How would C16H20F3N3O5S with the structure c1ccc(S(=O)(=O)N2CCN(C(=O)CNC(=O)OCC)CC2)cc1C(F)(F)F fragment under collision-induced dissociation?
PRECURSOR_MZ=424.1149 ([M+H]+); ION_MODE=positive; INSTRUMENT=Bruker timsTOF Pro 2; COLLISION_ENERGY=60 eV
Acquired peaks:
68.0496(8),
83.0611(11),
85.0767(100),
97.0772(9),
102.0553(18),
127.0352(3),
145.0270(31),
173.0330(6),
295.0710(6),
307.0723(3)
